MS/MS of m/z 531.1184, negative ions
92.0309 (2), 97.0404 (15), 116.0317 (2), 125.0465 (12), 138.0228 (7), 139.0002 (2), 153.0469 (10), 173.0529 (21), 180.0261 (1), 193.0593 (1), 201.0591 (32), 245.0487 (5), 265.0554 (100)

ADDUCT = [2M-H]-
FORMULA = C8H9F3N4O3
FRAGMENTS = 265.0554 C8H8F3N4O3-; 245.0487 C8H7F2N4O3-; 125.0465 C4H5N4O-
GROUPS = carboxylic acid, amide, trifluoromethyl
SMILES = Cn1cc(C(=O)NC(CC(=O)O)C(F)(F)F)nn1
INSTRUMENT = Bruker timsTOF Pro 2
COLLISION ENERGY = 40 eV
CCS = 194.0
